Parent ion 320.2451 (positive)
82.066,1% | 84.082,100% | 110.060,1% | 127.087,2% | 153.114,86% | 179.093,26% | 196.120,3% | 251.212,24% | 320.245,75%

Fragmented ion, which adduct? [M+H]+
Give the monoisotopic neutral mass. 319.2372
Based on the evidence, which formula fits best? C17H29N5O
Determine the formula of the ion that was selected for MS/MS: C17H30N5O+
Fragment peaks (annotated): 251.212 C15H27N2O+; 196.120 C8H14N5O+; 179.093 C8H11N4O+; 153.114 C7H13N4+; 84.082 C5H10N+
Which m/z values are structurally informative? 84.082 = tetrahydropyridinium (piperidine type)
Annotation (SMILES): CC(C)C1CCC(NC(=O)N2CCCC(n3cncn3)C2)CC1
Instrument: Bruker timsTOF Pro 2
Which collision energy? stepped 20/40/60 eV
Collision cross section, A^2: 184.0
